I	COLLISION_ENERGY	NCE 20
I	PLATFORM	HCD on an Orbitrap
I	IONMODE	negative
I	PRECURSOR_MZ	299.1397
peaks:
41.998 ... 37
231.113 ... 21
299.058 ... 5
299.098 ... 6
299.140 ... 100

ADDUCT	[M-H]-
NEUTRAL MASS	300.1474
FORMULA	C17H20N2O3
GROUPS	amide, benzene ring, furan
NAME	N-{3-[(3,4-dimethylbenzoyl)amino]propyl}-2-furamide
SMILES	Cc1ccc(C(=O)NCCCNC(=O)c2ccco2)cc1C
